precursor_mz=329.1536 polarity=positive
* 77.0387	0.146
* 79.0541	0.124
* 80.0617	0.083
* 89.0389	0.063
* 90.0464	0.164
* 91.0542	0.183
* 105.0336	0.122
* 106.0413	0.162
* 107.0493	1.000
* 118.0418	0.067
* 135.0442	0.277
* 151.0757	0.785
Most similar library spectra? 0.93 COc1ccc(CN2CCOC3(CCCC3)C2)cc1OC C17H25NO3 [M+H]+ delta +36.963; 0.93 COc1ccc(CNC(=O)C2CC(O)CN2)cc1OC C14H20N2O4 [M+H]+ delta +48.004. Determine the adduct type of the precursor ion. [M+H]+. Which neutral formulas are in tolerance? C14H22FN4O2P (-0.4 ppm), C12H25FN2O5S (-1.5 ppm), C15H24N2O4S (+2.0 ppm), C18H23F3S (-2.8 ppm), C14H29ClO4S (-3.6 ppm); 50 CHNOPSFCl formulas within 10 ppm. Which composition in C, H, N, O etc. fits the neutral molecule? C15H24N2O4S. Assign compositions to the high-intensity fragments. 151.0757 C9H11O2+, 135.0442 C8H7O2+, 107.0493 C7H7O+, 91.0542 C7H7+, 90.0464 C7H6+. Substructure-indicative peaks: 107.0493 = hydroxybenzyl; 91.0542 = benzyl/tropylium; 77.0387 = phenyl. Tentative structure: CNS(=O)(=O)C1CCCN(Cc2ccc(OC)c(OC)c2)C1. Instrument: Bruker timsTOF Pro 2. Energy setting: 60 eV. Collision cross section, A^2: 174.8.
